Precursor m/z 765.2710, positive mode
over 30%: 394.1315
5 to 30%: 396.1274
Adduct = [2M+Na]+
Neutral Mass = 371.1416
Formula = C18H21N5O2S
Instrument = Bruker timsTOF Pro 2
Collision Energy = 20 eV
Ccs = 271.1
